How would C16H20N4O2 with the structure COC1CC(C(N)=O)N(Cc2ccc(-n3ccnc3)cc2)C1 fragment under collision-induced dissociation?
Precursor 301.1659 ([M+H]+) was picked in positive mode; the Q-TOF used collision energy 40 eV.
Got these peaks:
158.0846 999
157.0767 272
301.1669 171
130.0656 68
184.0875 35
145.0767 27
185.0942 23
Collision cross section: 172.1
